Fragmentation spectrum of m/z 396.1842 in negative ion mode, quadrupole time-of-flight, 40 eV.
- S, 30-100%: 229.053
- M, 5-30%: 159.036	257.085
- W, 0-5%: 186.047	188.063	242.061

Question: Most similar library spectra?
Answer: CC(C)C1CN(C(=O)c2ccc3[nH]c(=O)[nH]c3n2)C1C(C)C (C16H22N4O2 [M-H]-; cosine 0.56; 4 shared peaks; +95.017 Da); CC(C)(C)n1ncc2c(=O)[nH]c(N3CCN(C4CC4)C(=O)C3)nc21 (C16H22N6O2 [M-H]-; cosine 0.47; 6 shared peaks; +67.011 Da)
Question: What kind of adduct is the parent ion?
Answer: [M-H]-
Question: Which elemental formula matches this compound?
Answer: C21H24FN5O2
Question: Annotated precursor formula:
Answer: C21H23FN5O2-
Question: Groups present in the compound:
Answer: amide, benzene ring, pyrazole, pyrimidine, aryl fluoride
Question: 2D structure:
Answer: CC(C(=O)NC1CCCCCC1)n1cnc2c(cnn2-c2ccc(F)cc2)c1=O
